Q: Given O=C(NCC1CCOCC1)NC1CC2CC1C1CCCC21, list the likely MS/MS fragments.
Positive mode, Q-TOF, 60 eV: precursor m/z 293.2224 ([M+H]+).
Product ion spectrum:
strong (>30%): 81.071 [C6H9+] 99.081 [C6H11O+]
medium (5-30%): 77.040 [C6H5+] 79.055 [C6H7+] 91.055 [C7H7+] 93.071 [C7H9+] 107.087 [C8H11+]
weak (<5%): 135.118 [C10H15+]
Collision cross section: 174.6
